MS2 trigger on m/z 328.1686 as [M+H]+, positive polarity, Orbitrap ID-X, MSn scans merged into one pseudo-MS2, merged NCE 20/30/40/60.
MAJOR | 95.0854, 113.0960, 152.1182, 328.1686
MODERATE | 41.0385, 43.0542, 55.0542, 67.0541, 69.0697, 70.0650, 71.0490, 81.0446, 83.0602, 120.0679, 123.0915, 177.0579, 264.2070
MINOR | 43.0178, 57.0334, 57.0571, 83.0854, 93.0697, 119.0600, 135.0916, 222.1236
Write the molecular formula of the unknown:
C15H25N3O3S
SMILES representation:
O=S(=O)(CCC1CCCOC1)N1CCCC(c2ccn[nH]2)C1
